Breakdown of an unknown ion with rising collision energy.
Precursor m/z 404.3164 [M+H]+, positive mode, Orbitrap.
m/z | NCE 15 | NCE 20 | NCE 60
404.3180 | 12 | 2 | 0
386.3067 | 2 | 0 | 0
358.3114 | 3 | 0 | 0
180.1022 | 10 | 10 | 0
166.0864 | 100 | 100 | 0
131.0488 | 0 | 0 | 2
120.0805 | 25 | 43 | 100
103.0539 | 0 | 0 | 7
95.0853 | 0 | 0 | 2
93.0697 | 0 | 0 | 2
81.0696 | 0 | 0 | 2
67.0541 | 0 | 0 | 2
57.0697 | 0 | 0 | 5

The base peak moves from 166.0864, C9H12NO2+, at the lowest energy to 120.0805, C8H10N+, at the highest.
Assign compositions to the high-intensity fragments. 180.1022 C10H14NO2+, 166.0864 C9H12NO2+, 120.0805 C8H10N+
Write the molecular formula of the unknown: C25H41NO3
Compound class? Amino acids, peptides, and analogues
SMILES: CC(C)CCCCCCCCCCCCC(=O)NC(Cc1ccccc1)C(=O)O
